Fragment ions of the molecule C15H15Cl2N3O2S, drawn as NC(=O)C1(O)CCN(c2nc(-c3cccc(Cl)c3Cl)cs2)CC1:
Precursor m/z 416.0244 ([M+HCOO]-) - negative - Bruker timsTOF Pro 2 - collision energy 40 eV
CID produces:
206.9776	6
242.9552	100	C9H5Cl2N2S-
270.9848	5
324.9897	4
370.0190	17	C15H14Cl2N3O2S-
